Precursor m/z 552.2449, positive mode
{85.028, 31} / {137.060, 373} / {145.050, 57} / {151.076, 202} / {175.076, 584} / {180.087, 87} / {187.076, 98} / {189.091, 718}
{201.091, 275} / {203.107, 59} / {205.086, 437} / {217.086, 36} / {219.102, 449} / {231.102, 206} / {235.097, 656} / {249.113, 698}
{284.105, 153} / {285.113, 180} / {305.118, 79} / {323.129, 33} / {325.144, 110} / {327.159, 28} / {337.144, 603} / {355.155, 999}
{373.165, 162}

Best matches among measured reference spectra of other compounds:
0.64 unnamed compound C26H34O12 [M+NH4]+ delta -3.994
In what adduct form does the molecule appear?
[M+NH4]+
What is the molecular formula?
C27H34O11
Classification:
Lignan glycosides
NP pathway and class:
Shikimates and Phenylpropanoids / Lignans
Which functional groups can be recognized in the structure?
alcohol, methoxy, glycoside, benzene ring
Structure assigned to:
Phillyrin
Structure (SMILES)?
COc1ccc(C2OCC3C(c4ccc(OC5OC(CO)C(O)C(O)C5O)c(OC)c4)OCC23)cc1OC
What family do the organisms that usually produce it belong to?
Oleaceae
Instrument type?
Orbitrap ID-X
Collision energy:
NCE 20
